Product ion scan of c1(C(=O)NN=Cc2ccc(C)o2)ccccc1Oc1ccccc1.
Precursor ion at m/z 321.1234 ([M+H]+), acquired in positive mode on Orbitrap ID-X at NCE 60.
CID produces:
FAINT [below 5%]: m/z 95.0488 [C6H7O+] / 115.0541 / 166.0651 [C12H8N+] / 169.0649 [C12H9O+]
MODERATE [5-30%]: m/z 53.0384 [C4H5+] / 108.0441 [C6H6NO+] / 141.0697 [C11H9+]
INTENSE [above 30% of base peak]: m/z 197.0599 [C13H9O2+]
